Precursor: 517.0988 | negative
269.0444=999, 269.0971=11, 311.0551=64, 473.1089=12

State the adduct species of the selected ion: [M-H]-. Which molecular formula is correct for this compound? C24H22O13. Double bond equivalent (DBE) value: 14. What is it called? 6''-Malonylcosmosiin. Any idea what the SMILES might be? O=C(O)CC(=O)OCC1OC(Oc2cc(O)c3c(=O)cc(-c4ccc(O)cc4)oc3c2)C(O)C(O)C1O. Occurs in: Chrysanthemum x morifolium. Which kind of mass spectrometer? Orbitrap ID-X. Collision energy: NCE 15%.
